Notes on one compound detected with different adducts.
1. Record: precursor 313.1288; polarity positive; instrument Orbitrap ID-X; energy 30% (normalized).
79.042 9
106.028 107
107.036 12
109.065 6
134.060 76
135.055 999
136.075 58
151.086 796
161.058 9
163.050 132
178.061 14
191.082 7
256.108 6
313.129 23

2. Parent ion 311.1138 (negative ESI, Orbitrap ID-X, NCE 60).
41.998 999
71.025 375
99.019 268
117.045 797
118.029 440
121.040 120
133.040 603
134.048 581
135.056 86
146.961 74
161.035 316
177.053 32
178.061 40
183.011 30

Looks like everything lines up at 312.1215 from 313.1288 as [M+H]+; 312.1211 from 311.1138 as [M-H]- neutral.
What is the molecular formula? C16H16N4O3. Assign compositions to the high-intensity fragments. from the [M-H]- precursor, 134.048 C7H6N2O-, 133.040 C7H5N2O-, 118.029 C7H4NO-, 117.045 C7H5N2-, 41.998 CNO-. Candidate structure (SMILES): COc1ccc(C=NNC(=O)CNC(=O)c2ccncc2)cc1.
